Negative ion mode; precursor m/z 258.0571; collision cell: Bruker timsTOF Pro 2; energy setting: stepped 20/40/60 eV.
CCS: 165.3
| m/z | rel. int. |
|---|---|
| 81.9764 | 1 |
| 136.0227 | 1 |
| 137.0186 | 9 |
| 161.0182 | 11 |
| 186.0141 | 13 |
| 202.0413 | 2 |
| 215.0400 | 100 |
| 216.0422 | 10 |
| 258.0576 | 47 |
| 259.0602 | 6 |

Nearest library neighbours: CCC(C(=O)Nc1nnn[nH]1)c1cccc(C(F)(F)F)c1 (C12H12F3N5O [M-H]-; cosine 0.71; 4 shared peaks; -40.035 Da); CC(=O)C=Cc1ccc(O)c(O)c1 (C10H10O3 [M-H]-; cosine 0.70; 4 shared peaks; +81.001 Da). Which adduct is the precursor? [M-H]-. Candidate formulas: C10H9N7S (+1.4 ppm), C6H12ClF2N5O2 (-1.5 ppm), C7H7F2N7O2 (+5.6 ppm); 31 CHNOPSFCl formulas within 10 ppm. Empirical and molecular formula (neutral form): C10H9N7S. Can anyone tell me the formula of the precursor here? C10H8N7S-. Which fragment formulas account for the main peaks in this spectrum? 161.0182 C8H5N2S-. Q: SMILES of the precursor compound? n1n[nH]c(NCc2csc(-c3ccccn3)n2)n1.
